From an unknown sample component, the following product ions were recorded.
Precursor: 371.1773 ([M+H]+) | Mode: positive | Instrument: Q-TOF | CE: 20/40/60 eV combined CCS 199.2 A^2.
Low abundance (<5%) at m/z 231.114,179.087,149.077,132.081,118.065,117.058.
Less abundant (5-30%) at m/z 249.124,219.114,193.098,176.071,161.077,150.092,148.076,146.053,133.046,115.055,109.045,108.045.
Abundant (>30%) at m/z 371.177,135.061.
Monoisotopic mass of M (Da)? 370.1693. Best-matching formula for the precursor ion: C21H24FN2O3+. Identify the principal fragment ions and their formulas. 249.124 C13H17N2O3+; 161.077 C11H10F+; 146.053 C10H7F+; 135.061 C9H8F+; 109.045 C7H6F+. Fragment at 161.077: C11H10F+. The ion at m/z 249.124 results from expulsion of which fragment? C8H7F. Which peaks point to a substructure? 109.045 = fluorobenzyl. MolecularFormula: C21H23FN2O3. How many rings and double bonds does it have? 11. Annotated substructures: amide; benzene ring; pyridine; aryl fluoride. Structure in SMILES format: O=C(NC1CCOC(c2ccc(F)cc2)C1)C1CCOC1c1cccnc1.
